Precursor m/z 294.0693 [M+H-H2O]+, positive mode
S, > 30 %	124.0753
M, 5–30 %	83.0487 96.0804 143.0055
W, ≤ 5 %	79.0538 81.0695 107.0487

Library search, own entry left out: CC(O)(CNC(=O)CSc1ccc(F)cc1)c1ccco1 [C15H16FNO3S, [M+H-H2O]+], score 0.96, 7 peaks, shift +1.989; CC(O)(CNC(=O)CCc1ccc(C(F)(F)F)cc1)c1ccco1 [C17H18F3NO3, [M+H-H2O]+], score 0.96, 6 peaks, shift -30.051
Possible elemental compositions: C6H17ClF2N5O3P (+0.1 ppm), C15H15ClFNO3 (+0.4 ppm), C16H13N3O2S (-0.8 ppm), C8H17N5O4S2 (+1.3 ppm), C9H16ClFN5O2P (+3.8 ppm); 31 CHNOPSFCl formulas within 5 ppm
Suggest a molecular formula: C15H15ClFNO3
Which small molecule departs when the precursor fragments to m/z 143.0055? C8H9NO2
Present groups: amide; alcohol; benzene ring; furan; aryl fluoride; aryl chloride
Top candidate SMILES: CC(O)(CNC(=O)Cc1c(F)cccc1Cl)c1ccco1
MS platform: Orbitrap ID-X
Energy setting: NCE 30%
